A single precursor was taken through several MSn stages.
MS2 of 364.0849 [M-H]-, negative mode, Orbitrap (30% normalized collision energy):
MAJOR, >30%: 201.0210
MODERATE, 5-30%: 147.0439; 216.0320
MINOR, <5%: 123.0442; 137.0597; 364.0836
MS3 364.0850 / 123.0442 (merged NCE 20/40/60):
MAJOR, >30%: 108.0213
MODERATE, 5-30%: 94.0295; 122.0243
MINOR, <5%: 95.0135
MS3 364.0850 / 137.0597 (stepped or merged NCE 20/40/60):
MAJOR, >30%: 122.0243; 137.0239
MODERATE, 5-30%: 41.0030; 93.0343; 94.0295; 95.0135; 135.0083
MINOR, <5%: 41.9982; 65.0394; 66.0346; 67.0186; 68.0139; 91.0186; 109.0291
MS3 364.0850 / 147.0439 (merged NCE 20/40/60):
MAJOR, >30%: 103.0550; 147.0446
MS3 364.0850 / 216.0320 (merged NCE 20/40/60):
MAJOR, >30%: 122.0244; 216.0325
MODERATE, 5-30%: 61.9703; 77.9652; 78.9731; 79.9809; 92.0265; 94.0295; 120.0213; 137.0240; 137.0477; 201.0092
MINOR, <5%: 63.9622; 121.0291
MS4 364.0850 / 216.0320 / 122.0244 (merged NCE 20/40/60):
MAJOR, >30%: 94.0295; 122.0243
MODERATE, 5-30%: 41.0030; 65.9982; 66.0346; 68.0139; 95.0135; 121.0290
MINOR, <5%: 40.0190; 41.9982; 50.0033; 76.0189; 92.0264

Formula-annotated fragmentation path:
C17H18NO6S-, minus C10H11NO4S gives C7H7O2-
C17H18NO6S-, minus C9H8O2 gives C8H10NO4S-
formula	C17H19NO6S
smiles	c1(S(=O)(=O)NC(Cc2ccccc2)C(=O)O)cc(OC)ccc1OC
